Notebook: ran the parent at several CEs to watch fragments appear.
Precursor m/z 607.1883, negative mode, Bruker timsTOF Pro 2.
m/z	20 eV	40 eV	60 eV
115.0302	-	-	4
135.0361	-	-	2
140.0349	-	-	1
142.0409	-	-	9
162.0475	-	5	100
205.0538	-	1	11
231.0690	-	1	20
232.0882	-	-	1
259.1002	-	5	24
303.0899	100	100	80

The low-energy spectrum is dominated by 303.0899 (C14H12FN4O3-), the high-energy spectrum by 162.0475 (C8H5FN3-).
Adduct: [2M-H]-
Formula: C14H13FN4O3
Smiles: O=C(NC1CC(C(=O)O)C1)c1ccc(-n2cncn2)c(F)c1
